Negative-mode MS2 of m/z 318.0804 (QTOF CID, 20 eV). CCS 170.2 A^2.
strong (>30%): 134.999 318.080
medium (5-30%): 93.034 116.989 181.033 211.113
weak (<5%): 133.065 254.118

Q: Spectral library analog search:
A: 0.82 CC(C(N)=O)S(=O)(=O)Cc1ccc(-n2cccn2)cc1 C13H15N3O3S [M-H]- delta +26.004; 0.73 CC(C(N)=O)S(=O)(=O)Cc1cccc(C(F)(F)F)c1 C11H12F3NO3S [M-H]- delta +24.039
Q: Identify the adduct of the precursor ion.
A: [M-H]-
Q: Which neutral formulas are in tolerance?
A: C16H17NO4S (-0.5 ppm), C15H15FN3O2P (-2.9 ppm), C15H20Cl2FNO (-9.2 ppm); 56 CHNOPSFCl formulas within 10 ppm
Q: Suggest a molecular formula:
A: C16H17NO4S
Q: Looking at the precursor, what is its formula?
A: C16H16NO4S-
Q: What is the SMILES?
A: O=S(=O)(Cc1ccccc1Oc1ccccc1)C(C)C(N)=O
